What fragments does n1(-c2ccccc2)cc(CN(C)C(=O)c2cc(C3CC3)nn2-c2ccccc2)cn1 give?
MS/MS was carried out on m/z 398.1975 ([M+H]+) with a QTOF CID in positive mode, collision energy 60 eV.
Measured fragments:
m/z (Th),RA
77.038,27
103.054,12
104.050,20
116.050,2
117.058,20
128.050,45
130.065,47
140.050,9
142.053,14
155.061,6
156.068,13
157.077,100
CCS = 200.0
